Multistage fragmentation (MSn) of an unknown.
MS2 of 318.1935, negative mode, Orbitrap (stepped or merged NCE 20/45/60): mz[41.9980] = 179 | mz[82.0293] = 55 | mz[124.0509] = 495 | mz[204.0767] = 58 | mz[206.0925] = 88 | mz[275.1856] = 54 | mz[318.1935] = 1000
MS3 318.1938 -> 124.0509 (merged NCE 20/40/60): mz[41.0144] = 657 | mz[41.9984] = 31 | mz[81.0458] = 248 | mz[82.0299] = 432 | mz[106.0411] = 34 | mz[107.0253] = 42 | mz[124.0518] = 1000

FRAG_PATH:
C16H24N5O2- -(C11H18N2O)-> C5H6N3O-
Q: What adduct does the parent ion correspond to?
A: [M-H]-
Q: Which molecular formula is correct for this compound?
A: C16H25N5O2
Q: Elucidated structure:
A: Cc1cc(=O)nc(N2CCC(C(N)=O)(N3CCCCC3)CC2)[nH]1
